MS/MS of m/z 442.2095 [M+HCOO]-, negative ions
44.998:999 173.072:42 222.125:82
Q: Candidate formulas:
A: C21H27N5O3 (-0.2 ppm), C16H36ClN5S2 (+3.1 ppm), C18H33F2NO4S (+3.7 ppm); 27 CHNOPSFCl formulas within 5 ppm
Q: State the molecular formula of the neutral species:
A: C21H27N5O3
Q: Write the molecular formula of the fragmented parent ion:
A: C22H28N5O5-
Q: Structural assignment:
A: C1CN(C(=O)NCC(C)c2nc(-c3ccccc3)no2)CCC1NC(=O)C1CC1
Q: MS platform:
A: Orbitrap ID-X
Q: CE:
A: NCE 20
